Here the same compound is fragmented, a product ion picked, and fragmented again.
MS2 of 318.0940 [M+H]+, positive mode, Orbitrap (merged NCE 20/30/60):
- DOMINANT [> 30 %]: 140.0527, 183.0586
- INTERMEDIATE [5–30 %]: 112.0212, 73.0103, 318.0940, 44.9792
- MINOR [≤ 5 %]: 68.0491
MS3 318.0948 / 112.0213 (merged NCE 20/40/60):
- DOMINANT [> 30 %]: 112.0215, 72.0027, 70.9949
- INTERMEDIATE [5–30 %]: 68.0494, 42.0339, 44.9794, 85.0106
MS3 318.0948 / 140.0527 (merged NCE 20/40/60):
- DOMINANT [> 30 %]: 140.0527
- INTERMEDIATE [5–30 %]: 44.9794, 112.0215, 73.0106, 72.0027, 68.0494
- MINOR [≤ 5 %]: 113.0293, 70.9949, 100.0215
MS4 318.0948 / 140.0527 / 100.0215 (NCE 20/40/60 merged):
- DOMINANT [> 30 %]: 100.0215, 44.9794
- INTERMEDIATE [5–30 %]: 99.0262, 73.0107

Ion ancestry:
C12H20N3O3S2+, minus C7H14N2O3S gives C5H6NS+
C12H20N3O3S2+, minus C5H10N2O3S gives C7H10NS+, minus C3H4 gives C4H6NS+
Formula: C12H19N3O3S2
What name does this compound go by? N-[1-(4-methyl-1,3-thiazol-2-yl)propyl]-1,1-dioxo-1lambda6-thiomorpholine-4-carboxamide
Top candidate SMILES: CCC(NC(=O)N1CCS(=O)(=O)CC1)c1nc(C)cs1
